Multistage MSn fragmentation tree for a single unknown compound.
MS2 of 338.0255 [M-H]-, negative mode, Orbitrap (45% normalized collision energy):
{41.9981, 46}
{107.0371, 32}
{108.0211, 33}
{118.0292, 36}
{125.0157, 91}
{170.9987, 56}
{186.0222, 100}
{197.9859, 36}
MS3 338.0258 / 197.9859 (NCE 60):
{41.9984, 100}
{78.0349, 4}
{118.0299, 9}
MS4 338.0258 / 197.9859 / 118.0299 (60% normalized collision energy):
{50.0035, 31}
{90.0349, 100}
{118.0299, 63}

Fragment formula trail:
C15H13ClNO4S-, minus C8H9Cl gives C7H4NO4S-
FORMULA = C15H14ClNO4S
SMILES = COc1ccc(S(=O)(=O)NC(=O)Cc2ccc(Cl)cc2)cc1
